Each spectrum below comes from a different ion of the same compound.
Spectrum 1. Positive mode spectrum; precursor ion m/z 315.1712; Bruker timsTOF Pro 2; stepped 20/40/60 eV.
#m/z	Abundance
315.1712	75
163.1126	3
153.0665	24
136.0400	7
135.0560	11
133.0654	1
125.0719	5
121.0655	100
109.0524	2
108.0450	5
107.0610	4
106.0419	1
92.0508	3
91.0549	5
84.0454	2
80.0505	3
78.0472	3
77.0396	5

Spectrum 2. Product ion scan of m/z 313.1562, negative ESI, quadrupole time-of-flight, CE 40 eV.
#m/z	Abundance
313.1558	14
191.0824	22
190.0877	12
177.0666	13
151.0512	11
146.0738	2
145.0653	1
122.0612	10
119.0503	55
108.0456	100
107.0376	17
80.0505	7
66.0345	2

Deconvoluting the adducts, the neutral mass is 314.1639 from 315.1712 as [M+H]+; 314.1635 from 313.1562 as [M-H]-.
Molecular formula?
C18H22N2O3
Main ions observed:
from the [M-H]- precursor, 191.0824 C10H11N2O2-; 177.0666 C9H9N2O2-; 119.0503 C8H7O-; 108.0456 C6H6NO-; 107.0376 C6H5NO-
Molecular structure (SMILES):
c1(C)cc(C(=O)NC(C)CCc2ccc(OC)cc2)cc(O)n1
